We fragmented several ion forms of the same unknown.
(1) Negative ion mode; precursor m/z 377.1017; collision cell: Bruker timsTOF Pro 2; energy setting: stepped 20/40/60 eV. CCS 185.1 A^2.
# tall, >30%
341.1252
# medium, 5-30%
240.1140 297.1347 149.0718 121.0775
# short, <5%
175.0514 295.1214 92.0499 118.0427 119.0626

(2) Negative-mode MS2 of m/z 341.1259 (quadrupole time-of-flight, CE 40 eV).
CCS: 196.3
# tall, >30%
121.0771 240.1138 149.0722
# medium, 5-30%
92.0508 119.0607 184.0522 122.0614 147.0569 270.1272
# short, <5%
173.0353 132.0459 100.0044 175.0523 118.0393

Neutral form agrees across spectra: 342.1323 from 377.1017 as [M+Cl]-; 342.1332 from 341.1259 as [M-H]-.
Question: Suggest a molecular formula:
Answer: C17H18N4O4
Question: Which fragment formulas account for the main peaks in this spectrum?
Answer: from the [M-H]- precursor, 240.1138 C14H14N3O-; 149.0722 C8H9N2O-; 121.0771 C7H9N2-; 119.0607 C7H7N2-; 92.0508 C6H6N-
Question: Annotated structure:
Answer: n1cc(C(=O)Nc2ccc(C(=O)NCC(=O)O)cc2)c2n1CCCC2
